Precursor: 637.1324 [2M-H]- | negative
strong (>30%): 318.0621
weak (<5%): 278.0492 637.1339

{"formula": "C13H15F2NO4S", "precursor_ion": "C26H29F4N2O8S2-", "fragments": "278.0492 C13H12NO4S-", "groups": "carboxylic acid; sulfonamide; benzene ring", "smiles": "CC1(NS(=O)(=O)Cc2ccc(C(=O)O)cc2)CC(F)(F)C1", "name": "4-{[(3,3-difluoro-1-methylcyclobutyl)sulfamoyl]methyl}benzoic acid", "instrument": "Bruker timsTOF Pro 2", "collision_energy": "20 eV", "ccs": "225.6"}
